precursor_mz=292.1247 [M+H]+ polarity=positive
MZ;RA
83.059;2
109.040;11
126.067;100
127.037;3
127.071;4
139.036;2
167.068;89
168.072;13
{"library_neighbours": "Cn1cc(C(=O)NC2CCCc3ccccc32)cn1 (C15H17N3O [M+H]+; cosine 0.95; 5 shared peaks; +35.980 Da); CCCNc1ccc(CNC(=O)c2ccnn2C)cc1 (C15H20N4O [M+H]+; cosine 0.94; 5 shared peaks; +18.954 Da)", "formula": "C15H15F2N3O", "fragments": "167.068 C10H9F2+, 126.067 C5H8N3O+, 109.040 C5H5N2O+", "smiles": "Cn1cc(C(=O)NC2(c3ccc(F)cc3F)CCC2)cn1", "instrument": "Bruker timsTOF Pro 2", "collision_energy": "20 eV", "ccs": "163.8"}
